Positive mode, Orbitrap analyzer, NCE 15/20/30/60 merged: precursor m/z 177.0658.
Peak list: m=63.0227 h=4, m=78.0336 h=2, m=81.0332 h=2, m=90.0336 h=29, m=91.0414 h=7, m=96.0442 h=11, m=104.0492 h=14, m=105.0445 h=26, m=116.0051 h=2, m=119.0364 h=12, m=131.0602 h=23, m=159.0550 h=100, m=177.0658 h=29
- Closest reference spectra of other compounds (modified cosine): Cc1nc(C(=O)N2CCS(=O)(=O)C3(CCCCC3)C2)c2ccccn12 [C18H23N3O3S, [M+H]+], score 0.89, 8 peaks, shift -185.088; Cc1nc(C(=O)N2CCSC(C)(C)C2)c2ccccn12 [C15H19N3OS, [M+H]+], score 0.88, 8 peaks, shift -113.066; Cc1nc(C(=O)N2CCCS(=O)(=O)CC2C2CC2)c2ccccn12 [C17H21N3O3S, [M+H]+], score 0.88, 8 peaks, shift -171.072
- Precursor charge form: [M+H]+
- Formula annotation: C9H8N2O2
- Assigned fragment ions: 159.0550 C9H7N2O+, 131.0602 C8H7N2+
- Report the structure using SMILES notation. Cc1nc(C(=O)O)c2ccccn12
- Exam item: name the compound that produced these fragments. 3-methylimidazo[1,5-a]pyridine-1-carboxylic acid
